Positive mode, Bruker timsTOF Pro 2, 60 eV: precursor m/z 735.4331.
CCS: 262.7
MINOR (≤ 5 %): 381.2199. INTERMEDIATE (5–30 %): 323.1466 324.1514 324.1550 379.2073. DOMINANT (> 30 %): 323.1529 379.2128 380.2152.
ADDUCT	[2M+Na]+
FORMULA	C20H28N4O2
SMILES	CC(=O)Nc1ccc(CNC(=O)c2cc(C(C)C)n(C(C)(C)C)n2)cc1
